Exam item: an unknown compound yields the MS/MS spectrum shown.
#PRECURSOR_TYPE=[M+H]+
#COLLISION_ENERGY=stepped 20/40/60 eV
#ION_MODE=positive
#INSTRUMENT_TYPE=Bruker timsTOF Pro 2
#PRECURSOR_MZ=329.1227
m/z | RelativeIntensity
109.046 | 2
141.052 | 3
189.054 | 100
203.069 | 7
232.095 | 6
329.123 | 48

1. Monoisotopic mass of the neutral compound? 328.1147
2. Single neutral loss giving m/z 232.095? C3H3N3O
3. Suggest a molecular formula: C14H15F3N4O2
4. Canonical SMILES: COc1ccc(CNC(=O)C(C)n2cncn2)c(C(F)(F)F)c1
5. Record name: N-{[4-methoxy-2-(trifluoromethyl)phenyl]methyl}-2-(1H-1,2,4-triazol-1-yl)propanamide
